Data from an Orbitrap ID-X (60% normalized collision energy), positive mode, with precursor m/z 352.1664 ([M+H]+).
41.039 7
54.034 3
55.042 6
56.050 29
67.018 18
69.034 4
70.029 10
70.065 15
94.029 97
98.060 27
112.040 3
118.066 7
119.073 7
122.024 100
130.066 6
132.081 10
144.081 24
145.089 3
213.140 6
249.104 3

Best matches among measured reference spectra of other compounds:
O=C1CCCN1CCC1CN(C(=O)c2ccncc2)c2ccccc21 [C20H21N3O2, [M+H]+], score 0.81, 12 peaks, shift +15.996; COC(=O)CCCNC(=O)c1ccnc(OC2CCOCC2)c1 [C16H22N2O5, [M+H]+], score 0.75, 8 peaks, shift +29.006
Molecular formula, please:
C20H21N3O3
Best-matching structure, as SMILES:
C1C(CCN2CCCC2=O)c2ccccc2N1C(=O)c1cc[nH]c(=O)c1
